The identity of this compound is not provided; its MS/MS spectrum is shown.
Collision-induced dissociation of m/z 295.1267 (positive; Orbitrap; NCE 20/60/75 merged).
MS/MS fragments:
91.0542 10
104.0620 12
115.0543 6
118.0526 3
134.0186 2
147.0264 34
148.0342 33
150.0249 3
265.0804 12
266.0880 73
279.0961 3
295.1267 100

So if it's [M+H]+, the molecule itself is 295.1267 - 1.0073 = 294.1194 Da.
Mass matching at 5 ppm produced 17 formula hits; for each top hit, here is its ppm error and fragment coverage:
C12H17F3N2O3 +1.0 ppm, 76%
C18H18N2S +1.2 ppm, 100%
C10H14N8O3 +1.8 ppm, 91%
C15H19FN2OS -2.7 ppm, 100%
C9H18F4N2O4 -2.9 ppm, 64%
Tie-break: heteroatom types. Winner C18H18N2S (+1.2 ppm, RDBE 11); runner-up C15H19FN2OS needs more element kinds.
Peak-by-peak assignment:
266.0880 C16H14N2S+, loss of C2H5
265.0804 C16H13N2S+, loss of C2H6
104.0620 C8H8+, loss of C10H11N2S
91.0542 C7H7+, loss of C11H12N2S
What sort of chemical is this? Azoles / Thiazoles
Identified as Fatostatin (C18H18N2S); SMILES: CCCc1cc(-c2nc(-c3ccc(C)cc3)cs2)ccn1
